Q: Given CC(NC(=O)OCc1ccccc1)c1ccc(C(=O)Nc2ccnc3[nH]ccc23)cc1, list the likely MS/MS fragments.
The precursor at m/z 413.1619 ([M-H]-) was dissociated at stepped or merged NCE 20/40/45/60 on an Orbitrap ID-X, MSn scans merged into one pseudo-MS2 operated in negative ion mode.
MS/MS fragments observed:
30-100%: [262.097 [C16H12N3O-], 158.035 [C8H4N3O-]]
5-30%: [413.160 [C24H21N4O3-], 236.082 [C14H10N3O-], 41.998 [CNO-], 103.055 [C8H7-], 115.030 [C7H3N2-]]
0-5%: [305.103 [C17H13N4O2-], 132.056 [C7H6N3-], 263.092 [C15H11N4O-], 131.048 [C7H5N3-], 133.040]
